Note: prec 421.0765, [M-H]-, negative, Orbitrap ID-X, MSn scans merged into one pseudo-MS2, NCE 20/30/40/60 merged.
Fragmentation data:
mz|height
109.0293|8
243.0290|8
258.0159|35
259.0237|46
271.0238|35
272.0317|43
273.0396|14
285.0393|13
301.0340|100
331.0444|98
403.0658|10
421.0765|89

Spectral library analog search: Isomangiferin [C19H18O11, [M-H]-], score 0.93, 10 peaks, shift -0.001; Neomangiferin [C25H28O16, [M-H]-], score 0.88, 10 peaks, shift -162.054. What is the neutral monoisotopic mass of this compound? 422.0849. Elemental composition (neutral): C19H18O11. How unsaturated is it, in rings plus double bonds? 11. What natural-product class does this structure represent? Shikimates and Phenylpropanoids; Xanthones. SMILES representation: O=c1c2cc(O)c(O)cc2oc2cc(O)c(C3OC(CO)C(O)C(O)C3O)c(O)c12. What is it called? Mangiferin. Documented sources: Mangifera indica, Salacia reticulata and others.
